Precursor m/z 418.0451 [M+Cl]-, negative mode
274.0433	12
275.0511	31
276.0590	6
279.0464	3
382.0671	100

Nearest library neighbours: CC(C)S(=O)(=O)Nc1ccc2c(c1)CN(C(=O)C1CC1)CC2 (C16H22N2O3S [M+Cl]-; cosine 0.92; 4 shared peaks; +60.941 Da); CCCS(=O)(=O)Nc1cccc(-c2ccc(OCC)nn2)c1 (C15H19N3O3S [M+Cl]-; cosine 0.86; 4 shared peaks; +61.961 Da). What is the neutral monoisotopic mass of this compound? 383.0762. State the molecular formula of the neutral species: C19H17N3O2S2. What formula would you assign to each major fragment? 382.0671 C19H16N3O2S2-. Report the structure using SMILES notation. CC(C)S(=O)(=O)c1ccc2nccc(Nc3ccc4scnc4c3)c2c1. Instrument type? Orbitrap ID-X. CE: merged NCE 15/20/60.
